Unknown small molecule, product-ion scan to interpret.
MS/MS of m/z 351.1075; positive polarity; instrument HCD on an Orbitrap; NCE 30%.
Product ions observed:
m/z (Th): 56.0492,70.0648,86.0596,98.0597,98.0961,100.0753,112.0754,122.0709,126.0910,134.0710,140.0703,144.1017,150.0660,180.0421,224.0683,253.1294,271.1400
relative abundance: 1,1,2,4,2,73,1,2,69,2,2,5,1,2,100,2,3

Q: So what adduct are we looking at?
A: [M+H]+
Q: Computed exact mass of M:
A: 350.0991
Q: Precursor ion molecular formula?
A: C11H20N4O7P+
Q: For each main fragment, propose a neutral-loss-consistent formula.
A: 224.0683 C7H15NO5P+; 126.0910 C7H12NO+; 100.0753 C5H10NO+
Q: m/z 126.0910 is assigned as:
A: C7H12NO+
Q: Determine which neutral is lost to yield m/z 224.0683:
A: C4H5N3O2
Q: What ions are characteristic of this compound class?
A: 100.0753 = methylene-morpholinium
Q: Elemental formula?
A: C11H19N4O7P
Q: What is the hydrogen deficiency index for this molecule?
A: 5
Q: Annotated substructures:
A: tertiary amine, nitro, phosphate, morpholine, imidazole
Q: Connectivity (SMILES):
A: Cc1ncc([N+](=O)[O-])n1CC(CN1CCOCC1)OP(=O)(O)O
Q: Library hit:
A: Dextrorotation nimorazole phosphate ester
